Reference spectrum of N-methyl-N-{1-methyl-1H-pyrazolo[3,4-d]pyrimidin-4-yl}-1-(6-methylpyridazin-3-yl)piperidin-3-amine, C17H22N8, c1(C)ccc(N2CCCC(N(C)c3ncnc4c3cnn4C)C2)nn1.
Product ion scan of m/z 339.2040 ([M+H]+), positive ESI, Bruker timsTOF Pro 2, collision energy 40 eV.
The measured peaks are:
+++, 30-100%: [122.0716 [C6H8N3+], 176.1189 [C10H14N3+]]
++, 5-30%: [134.0714 [C7H8N3+], 148.0871 [C8H10N3+], 164.0938 [C7H10N5+], 188.0937 [C9H10N5+], 190.0872, 230.1403 [C12H16N5+], 339.2039 [C17H23N8+]]
+, 0-5%: [95.0605 [C5H7N2+], 110.0716 [C5H8N3+]]
CCS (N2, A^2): 176.4
